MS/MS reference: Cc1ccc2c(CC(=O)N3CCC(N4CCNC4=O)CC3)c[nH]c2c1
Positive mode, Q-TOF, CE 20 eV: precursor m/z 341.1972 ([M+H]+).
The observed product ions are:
strong (>30%): 341.1978 [C19H25N4O2+] 170.1296 [C8H16N3O+]
medium (5-30%): 175.0873 [C10H11N2O+] 172.0763 [C11H10NO+] 169.0980 [C8H13N2O2+] 144.0814 [C10H10N+]
weak (<5%): 255.1495 [C16H19N2O+] 126.0924 [C7H12NO+] 84.0810 [C5H10N+]
CCS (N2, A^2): 183.3
